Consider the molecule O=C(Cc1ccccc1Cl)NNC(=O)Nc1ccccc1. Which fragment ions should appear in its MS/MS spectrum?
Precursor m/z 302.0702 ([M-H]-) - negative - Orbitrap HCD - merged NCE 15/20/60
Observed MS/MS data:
peak_list = {41.998: (0.04, "CNO-"), 125.016: (0.23, "C7H6Cl-"), 183.032: (1.00, "C8H8ClN2O-"), 209.012: (0.09, "C9H6ClN2O2-"), 302.070: (0.12, "C15H13ClN3O2-")}
